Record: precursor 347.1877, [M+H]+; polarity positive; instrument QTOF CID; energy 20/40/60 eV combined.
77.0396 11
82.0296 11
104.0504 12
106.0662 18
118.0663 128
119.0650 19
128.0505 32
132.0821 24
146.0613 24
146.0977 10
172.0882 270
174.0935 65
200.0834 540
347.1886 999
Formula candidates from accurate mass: C10H27FN6O4S (+1.6 ppm), C21H22N4O (+3.1 ppm), C13H26N6O3S (+5.0 ppm), C17H28ClFN2O2 (-5.5 ppm), C20H26O5 (+6.9 ppm); 43 CHNOPSFCl formulas within 10 ppm. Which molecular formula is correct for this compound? C21H22N4O. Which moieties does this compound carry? amide; benzene ring. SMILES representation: CC1CCN(C(=O)Cc2nnc(-c3ccccc3)n2C)c2ccccc21.
